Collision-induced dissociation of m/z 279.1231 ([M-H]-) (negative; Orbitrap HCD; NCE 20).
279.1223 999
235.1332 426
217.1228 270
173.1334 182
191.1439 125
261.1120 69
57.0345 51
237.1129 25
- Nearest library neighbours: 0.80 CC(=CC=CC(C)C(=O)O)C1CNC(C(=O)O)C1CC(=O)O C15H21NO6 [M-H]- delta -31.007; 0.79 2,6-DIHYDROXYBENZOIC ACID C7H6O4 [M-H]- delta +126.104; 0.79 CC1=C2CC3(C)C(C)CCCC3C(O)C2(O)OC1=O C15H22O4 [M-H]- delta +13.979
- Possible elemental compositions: C10H21ClN4O3 (+0.6 ppm), C9H21N4O4P (+1.2 ppm), C13H22F2O2S (-1.7 ppm), C15H20O5 (-2.5 ppm), C8H17FN6O4 (+3.0 ppm); 9 CHNOPSFCl formulas within 5 ppm
- what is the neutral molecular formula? C15H20O5
- Interpreted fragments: 235.1332 C14H19O3-, 217.1228 C14H17O2-, 173.1334 C13H17-
- What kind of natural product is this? Terpenoids > Sesquiterpenoids > Guaiane sesquiterpenoids
- Groups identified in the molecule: lactone; alcohol
- Translate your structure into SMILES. C=C1C(=O)OC2C1CCC(C)C1(CCC(=O)O1)C2(C)O
